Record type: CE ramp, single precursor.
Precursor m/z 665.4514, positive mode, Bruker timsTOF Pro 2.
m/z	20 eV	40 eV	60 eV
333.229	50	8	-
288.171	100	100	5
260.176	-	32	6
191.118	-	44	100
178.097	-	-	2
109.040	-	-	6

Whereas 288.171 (C16H22N3O2+) is the most intense fragment under gentle conditions, 191.118 (C11H15N2O+) prevails under harsh ones.
Ion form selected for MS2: [2M+H]+
Product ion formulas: 333.229 C18H29N4O2+, 288.171 C16H22N3O2+, 260.176 C15H22N3O+, 191.118 C11H15N2O+
Elemental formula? C18H28N4O2
Structure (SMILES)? C1(C(=O)N(C)C)CCCN1C(=O)c1cnn(C2CCCCC2)c1C
